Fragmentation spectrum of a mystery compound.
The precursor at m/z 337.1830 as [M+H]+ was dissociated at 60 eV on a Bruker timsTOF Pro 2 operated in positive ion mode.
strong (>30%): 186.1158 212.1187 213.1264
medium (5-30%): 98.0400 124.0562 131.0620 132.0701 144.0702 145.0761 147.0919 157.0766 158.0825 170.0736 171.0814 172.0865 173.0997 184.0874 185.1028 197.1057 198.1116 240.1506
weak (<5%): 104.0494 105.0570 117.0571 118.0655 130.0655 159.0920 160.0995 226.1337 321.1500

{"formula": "C20H21FN4", "smiles": "c1(NC(C)c2ccncc2F)ccc(-c2cn3c(n2)CCCC3)cc1"}
